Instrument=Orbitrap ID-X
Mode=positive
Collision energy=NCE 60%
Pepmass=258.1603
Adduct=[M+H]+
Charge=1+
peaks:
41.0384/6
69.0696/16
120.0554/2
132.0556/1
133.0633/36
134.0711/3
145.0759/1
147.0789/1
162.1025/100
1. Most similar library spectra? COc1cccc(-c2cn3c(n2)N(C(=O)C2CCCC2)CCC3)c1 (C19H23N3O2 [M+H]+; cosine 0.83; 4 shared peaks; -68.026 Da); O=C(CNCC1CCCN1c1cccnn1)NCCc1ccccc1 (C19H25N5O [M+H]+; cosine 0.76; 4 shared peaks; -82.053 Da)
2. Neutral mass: 257.1528
3. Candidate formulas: C7H21ClFN7 (-0.3 ppm), C15H19N3O (+0.8 ppm), C12H20FN3O2 (-3.6 ppm)
4. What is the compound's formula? C15H19N3O
5. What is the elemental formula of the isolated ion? C15H20N3O+
6. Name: 2-cyclopropyl-1-{1,4,8-triazatricyclo[7.2.1.0,2,7]dodeca-2,4,6-trien-8-yl}propan-1-one
7. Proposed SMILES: C1CC1C(C)C(=O)N1c2ccncc2N2CCC1C2
